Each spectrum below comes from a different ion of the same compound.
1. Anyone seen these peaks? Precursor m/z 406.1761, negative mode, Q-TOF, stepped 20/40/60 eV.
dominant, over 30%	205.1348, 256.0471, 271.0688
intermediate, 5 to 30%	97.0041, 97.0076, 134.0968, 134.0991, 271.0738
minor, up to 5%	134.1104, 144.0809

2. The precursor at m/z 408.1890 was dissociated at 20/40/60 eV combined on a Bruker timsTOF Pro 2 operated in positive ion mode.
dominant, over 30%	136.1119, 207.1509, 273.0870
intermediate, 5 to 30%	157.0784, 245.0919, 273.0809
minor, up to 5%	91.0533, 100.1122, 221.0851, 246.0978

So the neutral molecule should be 407.1834 from 406.1761 as [M-H]-; 407.1817 from 408.1890 as [M+H]+.
FORMULA	C21H24F3N3O2
FRAGMENTS	from the [M-H]- precursor, 256.0471 C11H7F3N2O2-; 205.1348 C12H17N2O-; 144.0809 C10H10N-; 134.0968 C9H12N-
SMILES	Cc1cc(C)c(NC(=O)CN(C)C(=O)NCc2cccc(C(F)(F)F)c2)c(C)c1
